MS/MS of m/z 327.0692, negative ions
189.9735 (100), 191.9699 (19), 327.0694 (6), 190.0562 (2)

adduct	[M-H]-
neutral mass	328.0761
formula	C13H17ClN4O2S
rdbe	7
smiles	CC(C)C(NS(=O)(=O)c1ccc(Cl)cc1)c1nnc(C)[nH]1
instrument	Bruker timsTOF Pro 2
collision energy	20 eV
ccs	173.2
